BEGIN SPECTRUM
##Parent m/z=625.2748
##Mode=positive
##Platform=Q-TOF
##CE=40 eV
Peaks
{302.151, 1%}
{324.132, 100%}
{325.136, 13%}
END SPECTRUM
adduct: [2M+Na]+
formula: C16H19N3O3
fragments: 324.132 C16H19N3NaO3+
